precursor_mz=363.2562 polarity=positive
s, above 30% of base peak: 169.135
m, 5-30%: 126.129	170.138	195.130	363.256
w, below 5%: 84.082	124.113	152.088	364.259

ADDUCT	[M+H]+
FORMULA	C20H31FN4O
PRECURSOR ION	C20H32FN4O+
FRAGMENTS	195.130 C11H16FN2+; 169.135 C9H17N2O+; 126.129 C8H16N+
SMILES	CCCN1CCC(NC(=O)N2CCN(c3ccccc3F)CC2C)CC1
INSTRUMENT	Bruker timsTOF Pro 2
COLLISION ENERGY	stepped 20/40/60 eV
CCS	194.2
